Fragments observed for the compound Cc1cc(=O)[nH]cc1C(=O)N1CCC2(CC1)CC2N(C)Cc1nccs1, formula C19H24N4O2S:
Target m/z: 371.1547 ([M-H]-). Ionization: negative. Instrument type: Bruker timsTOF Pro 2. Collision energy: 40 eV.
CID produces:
strong (>30%): 231.1144 [C13H15N2O2-]
medium (5-30%): 217.0986 [C12H13N2O2-] 258.1252 [C14H16N3O2-] 272.1416 [C15H18N3O2-] 371.1566 [C19H23N4O2S-]
weak (<5%): 107.0375 135.0323 163.0509 [C8H7N2O2-]
Ion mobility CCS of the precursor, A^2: 202.1
